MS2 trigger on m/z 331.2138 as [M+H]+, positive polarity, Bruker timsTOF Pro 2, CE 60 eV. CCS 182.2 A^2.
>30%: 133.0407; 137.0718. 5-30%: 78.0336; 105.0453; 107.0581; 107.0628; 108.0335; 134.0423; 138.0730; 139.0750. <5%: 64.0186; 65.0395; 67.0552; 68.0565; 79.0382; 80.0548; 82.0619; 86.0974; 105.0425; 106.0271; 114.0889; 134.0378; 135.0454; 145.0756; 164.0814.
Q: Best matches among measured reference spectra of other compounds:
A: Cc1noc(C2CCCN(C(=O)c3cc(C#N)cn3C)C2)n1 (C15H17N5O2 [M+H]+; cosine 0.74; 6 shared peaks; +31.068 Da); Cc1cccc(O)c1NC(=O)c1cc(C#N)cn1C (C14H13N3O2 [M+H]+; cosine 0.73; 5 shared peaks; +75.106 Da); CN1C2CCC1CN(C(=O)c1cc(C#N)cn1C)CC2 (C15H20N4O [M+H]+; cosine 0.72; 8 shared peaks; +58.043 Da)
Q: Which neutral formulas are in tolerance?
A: C11H26N10S (+0.8 ppm), C18H26N4O2 (+2.9 ppm), C18H34OS2 (+4.3 ppm), C17H30O6 (+6.9 ppm), C11H23FN10O (+7.5 ppm); 19 CHNOPSFCl formulas within 10 ppm
Q: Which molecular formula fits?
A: C18H26N4O2
Q: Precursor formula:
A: C18H27N4O2+
Q: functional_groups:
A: amide; methoxy; tertiary amine; nitrile; pyrrolidine
Q: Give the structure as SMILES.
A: COC1CCN(C2CCCC2N(C)C(=O)c2ccc(C#N)n2C)C1
